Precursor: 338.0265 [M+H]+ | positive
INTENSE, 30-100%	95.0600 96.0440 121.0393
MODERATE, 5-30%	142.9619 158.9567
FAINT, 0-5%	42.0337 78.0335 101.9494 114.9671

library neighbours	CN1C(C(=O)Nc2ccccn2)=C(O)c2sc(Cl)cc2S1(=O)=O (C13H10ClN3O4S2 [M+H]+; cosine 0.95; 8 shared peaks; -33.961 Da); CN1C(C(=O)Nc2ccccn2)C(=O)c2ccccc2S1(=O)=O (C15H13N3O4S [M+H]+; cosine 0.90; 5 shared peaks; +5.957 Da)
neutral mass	337.0191
formula	C13H11N3O4S2
fragments	158.9567 C5H3O2S2+, 142.9619 C5H3OS2+, 121.0393 C6H5N2O+, 95.0600 C5H7N2+, 78.0335 C5H4N+
class	Amino acids, peptides, and analogues
smiles	C1(C(=O)Nc2ccccn2)=C(O)c2sccc2S(=O)(=O)N1C
name	tenoxicam
instrument	Orbitrap ID-X
collision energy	NCE 60%
